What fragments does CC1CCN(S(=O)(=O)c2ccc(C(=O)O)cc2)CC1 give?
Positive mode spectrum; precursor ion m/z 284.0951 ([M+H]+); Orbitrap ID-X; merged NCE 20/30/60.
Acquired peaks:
**major (>30%)** 84.080, 98.096, 99.104, 284.095
**moderate (5-30%)** 44.049 [C2H6N+], 56.049 [C3H6N+], 79.021, 131.001, 149.012, 209.015 [C9H7NO3S+]
